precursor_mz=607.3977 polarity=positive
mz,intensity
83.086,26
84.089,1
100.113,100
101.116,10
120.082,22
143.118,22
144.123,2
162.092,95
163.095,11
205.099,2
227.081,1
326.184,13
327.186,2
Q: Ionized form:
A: [2M+H]+
Q: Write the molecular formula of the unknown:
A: C17H25N3O2
Q: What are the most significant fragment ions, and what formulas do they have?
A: 162.092 C10H12NO+; 143.118 C7H15N2O+; 120.082 C8H10N+; 100.113 C6H14N+; 83.086 C6H11+
Q: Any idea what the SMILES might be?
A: C1CCCCC1NC(=O)NC(C)c1cccc(NC(C)=O)c1
Q: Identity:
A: N-(3-{1-[(cyclohexylcarbamoyl)amino]ethyl}phenyl)acetamide
Q: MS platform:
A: Bruker timsTOF Pro 2
Q: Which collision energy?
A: 60 eV
Q: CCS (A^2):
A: 247.8
